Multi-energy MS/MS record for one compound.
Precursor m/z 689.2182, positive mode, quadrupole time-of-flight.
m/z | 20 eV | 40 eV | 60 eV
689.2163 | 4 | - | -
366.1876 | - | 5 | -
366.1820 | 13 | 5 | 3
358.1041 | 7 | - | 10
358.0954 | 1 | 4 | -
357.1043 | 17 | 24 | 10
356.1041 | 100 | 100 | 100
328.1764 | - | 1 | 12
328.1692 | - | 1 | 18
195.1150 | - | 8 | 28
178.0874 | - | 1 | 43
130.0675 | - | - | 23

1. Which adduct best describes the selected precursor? [2M+Na]+
2. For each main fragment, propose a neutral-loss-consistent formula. 356.1041 C16H19N3NaO3S+
3. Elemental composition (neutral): C16H19N3O3S
4. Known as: (3R,5R)-5-(3-methyl-1,2,4-oxadiazol-5-yl)-1-(4,5,6,7-tetrahydro-1-benzothiophene-3-carbonyl)pyrrolidin-3-ol
5. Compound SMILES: Cc1noc(C2CC(O)CN2C(=O)c2csc3c2CCCC3)n1
